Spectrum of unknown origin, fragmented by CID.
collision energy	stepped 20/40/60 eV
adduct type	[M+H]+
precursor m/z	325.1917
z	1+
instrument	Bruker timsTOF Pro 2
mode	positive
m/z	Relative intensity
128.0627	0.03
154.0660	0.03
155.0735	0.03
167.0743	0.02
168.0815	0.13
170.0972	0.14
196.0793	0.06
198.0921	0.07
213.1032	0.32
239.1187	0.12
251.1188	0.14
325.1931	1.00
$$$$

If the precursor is [M+H]+, then M = 325.1917 - 1.0073 = 324.1844 Da.
Q: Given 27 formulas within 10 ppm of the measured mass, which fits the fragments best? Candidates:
C11H26FN6O2P +1.6 ppm, 90%
C20H24N2O2 +2.0 ppm, 94%
C10H22F2N8O2 +3.2 ppm, 92%
C12H28N4O4S +4.0 ppm, 63%
C15H25ClN6 +4.6 ppm, 63%
The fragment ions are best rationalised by C20H24N2O2 (delta +2.0 ppm, RDBE 10).
Peak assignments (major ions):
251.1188 C16H15N2O+, loss of C4H10O
239.1187 C15H15N2O+, loss of C5H10O
213.1032 C13H13N2O+, loss of C7H12O
170.0972 C12H12N+, loss of C8H13NO2
168.0815 C12H10N+, loss of C8H15NO2
Q: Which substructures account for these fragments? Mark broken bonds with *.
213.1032 *NC(=O)c1cncc(-c2ccc(C)cc2)c1
170.0972 *c1cncc(-c2ccc(C)cc2)c1
168.0815 *c1cncc(-c2ccc(C)cc2)c1
The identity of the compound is Cc1ccc(-c2cncc(C(=O)NC3CCOC(C)(C)C3)c2)cc1, formula C20H24N2O2.
